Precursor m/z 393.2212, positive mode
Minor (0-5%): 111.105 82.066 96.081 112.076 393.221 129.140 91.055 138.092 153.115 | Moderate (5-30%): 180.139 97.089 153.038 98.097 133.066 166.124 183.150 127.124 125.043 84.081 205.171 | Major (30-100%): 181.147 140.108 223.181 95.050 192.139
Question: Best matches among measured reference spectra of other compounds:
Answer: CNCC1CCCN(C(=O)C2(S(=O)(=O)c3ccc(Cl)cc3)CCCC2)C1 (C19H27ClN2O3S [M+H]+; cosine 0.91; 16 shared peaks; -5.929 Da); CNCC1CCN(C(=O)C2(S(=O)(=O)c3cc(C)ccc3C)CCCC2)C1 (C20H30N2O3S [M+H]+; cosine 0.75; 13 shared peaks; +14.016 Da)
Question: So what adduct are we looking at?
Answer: [M+H]+
Question: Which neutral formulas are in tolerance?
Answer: C21H32N2O3S (+1.4 ppm), C11H30F2N8O3S (+2.4 ppm), C23H33ClO3 (+5.4 ppm), C14H32F3N4O3P (-6.3 ppm); 62 CHNOPSFCl formulas within 10 ppm
Question: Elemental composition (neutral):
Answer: C21H32N2O3S
Question: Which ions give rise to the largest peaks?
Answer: 223.181 C13H23N2O+, 192.139 C12H18NO+, 181.147 C11H19NO+, 140.108 C8H14NO+, 95.050 C6H7O+
Question: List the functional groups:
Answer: amide; sulfone; secondary amine; benzene ring; piperidine
Question: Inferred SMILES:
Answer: CNCC1CCCN(C(=O)C2(S(=O)(=O)c3cc(C)ccc3C)CCCC2)C1
Question: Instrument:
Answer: Bruker timsTOF Pro 2
Question: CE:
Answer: 40 eV
Question: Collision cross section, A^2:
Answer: 189.2
